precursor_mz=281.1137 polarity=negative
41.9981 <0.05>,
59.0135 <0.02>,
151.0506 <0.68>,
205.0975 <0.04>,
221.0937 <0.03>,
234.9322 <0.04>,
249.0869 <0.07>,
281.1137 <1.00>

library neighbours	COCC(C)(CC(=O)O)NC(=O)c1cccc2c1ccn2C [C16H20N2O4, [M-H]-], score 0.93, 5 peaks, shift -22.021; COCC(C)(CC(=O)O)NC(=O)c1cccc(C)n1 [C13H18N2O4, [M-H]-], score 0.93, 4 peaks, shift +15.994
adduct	[M-H]-
candidate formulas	C13H18N2O5 (-2.1 ppm), C9H14F4N6 (-2.2 ppm), C12H24FO2PS (-3.2 ppm), C13H24ClFOS (-3.8 ppm), C12H21F2O3P (+4.7 ppm); 11 CHNOPSFCl formulas within 5 ppm
formula	C13H18N2O5
fragments	249.0869 C12H13N2O4-; 151.0506 C7H7N2O2-; 41.9981 CNO-
neutral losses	CH4O (methanol) to 249.0869
diagnostic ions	59.0135 = acetate or sugar cross-ring ion; 41.9981 = cyanate
smiles	COCC(C)(CC(=O)O)NC(=O)c1ccc(=O)n(C)c1
instrument	Orbitrap ID-X
collision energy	NCE 20
